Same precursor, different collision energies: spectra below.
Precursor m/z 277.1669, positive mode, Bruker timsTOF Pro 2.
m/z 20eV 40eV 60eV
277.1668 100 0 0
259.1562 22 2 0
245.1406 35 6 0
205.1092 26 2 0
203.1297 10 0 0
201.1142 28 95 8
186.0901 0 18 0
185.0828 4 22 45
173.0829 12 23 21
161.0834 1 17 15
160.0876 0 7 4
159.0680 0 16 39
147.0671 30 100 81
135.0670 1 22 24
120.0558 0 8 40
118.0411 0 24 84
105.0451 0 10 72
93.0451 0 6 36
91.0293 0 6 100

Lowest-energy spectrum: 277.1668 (C14H21N4O2+) on top. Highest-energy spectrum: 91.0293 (C5H3N2+) on top.
{"adduct": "[M+H]+", "formula": "C14H20N4O2", "smiles": "COCC1CN(c2nc(C)cc(C#N)n2)CC(C)(C)O1"}
